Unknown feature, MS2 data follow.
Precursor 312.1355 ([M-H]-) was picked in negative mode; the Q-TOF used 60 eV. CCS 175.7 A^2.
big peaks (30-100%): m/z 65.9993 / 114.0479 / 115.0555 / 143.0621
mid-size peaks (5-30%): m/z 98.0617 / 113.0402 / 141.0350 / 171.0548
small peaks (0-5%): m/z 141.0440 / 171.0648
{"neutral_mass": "313.1426", "precursor_ion": "C17H18N3O3-", "fragments": "143.0621 C9H7N2-; 98.0617 C5H8NO-; 65.9993 C3NO-", "formula": "C17H19N3O3", "rdbe": "10", "smiles": "O=C(OCCN1CCCCC1=O)c1c[nH]nc1-c1ccccc1"}
